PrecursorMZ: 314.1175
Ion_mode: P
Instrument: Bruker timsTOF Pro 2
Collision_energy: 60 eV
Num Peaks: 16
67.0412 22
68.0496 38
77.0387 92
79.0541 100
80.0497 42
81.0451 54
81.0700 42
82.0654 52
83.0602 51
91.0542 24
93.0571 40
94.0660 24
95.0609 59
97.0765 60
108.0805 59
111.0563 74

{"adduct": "[M+H]+", "fragments": "97.0765 C5H9N2+, 79.0541 C6H7+, 77.0387 C6H5+", "formula": "C13H19N3O4S", "smiles": "Cc1cnn(C)c1S(=O)(=O)N1CCC2(CC1)CC2C(=O)O", "name": "6-[(1,4-dimethyl-1H-pyrazol-5-yl)sulfonyl]-6-azaspiro[2.5]octane-1-carboxylic acid"}
